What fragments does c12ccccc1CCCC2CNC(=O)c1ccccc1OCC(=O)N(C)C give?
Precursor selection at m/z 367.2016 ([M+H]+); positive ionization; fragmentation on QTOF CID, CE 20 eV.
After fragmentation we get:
**HIGH, >30%** 206.0819 [C11H12NO3+]; 367.2020 [C22H27N2O3+]
**MID, 5-30%** 322.1437 [C20H20NO3+]; 294.1495 [C19H20NO2+]; 145.1018 [C11H13+]; 178.0867 [C10H12NO2+]; 205.0978 [C11H13N2O2+]
Collision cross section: 191.2
